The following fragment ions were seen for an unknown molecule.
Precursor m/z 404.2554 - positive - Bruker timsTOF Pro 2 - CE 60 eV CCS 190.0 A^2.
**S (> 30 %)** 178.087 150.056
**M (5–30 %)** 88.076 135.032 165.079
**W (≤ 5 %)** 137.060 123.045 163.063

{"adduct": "[M+H]+", "formula": "C22H33N3O4", "name": "2-(6-methoxy-3,4-dihydro-2H-1,4-benzoxazin-4-yl)-N-{[1-(morpholin-4-yl)cyclohexyl]methyl}acetamide", "smiles": "C1CCCC(CNC(=O)CN2CCOc3ccc(OC)cc32)(N2CCOCC2)C1"}
